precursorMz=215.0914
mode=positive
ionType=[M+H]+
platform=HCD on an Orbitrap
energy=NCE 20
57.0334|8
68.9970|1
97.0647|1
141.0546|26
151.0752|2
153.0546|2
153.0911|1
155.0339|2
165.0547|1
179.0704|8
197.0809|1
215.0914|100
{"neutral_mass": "214.0841", "precursor_ion": "C10H15O5+", "neutral_losses": "H4O2 (two waters) to 179.0704; C3H6O2 (C3H6O2 (methyl acetate or propionic acid)) to 141.0546", "formula": "C10H14O5", "class": "Pyranones and derivatives", "smiles": "CCC(O)c1oc(=O)cc(OC)c1CO", "name": "(-)-annularin C"}
